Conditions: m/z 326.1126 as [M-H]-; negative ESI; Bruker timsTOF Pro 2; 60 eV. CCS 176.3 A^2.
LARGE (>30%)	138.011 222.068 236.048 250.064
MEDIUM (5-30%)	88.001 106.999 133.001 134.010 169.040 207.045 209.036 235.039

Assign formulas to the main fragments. 222.068 C13H8N3O-, 138.011 C5HFN3O-, 134.010 C4HF3N2-. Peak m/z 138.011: C5HFN3O-. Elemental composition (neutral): C15H16F3N3O2. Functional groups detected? amide; methoxy; benzene ring; imidazole; trifluoromethyl. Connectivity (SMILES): COc1ccc(C)cc1C(C)NC(=O)c1nc[nH]c1C(F)(F)F.
